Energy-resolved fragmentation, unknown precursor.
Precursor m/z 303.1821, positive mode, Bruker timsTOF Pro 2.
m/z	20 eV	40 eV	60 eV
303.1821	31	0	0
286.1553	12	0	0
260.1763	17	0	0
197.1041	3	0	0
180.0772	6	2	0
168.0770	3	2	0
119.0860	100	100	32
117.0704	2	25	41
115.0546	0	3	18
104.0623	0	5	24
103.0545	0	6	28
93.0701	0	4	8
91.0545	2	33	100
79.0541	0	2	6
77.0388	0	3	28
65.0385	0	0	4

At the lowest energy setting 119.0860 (C9H11+) is the base peak; at the highest, 91.0545 (C7H7+) is.
Which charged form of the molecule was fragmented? [M+H]+. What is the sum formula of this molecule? C16H22N4O2. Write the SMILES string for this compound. CCc1ccccc1CNC(=O)Nc1ccn(CCOC)n1.
